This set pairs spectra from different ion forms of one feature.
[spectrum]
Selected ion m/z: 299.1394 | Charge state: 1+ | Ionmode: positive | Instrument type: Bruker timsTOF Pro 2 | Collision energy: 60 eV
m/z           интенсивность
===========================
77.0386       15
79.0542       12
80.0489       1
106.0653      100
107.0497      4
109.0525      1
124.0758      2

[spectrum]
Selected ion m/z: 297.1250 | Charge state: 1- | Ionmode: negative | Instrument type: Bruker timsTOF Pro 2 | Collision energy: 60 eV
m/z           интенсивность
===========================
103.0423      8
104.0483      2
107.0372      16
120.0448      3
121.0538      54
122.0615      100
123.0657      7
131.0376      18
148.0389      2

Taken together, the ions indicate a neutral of 298.1321 from 299.1394 as [M+H]+, 298.1323 from 297.1250 as [M-H]-.
formula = C17H18N2O3
fragments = from the [M-H]- precursor, 131.0376 C8H5NO-, 122.0615 C7H8NO-, 121.0538 C7H7NO-, 107.0372 C6H5NO-, 103.0423 C7H5N-
smiles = c1cc(NC(C)=O)ccc1CC(=O)Nc1ccc(C)cc1O
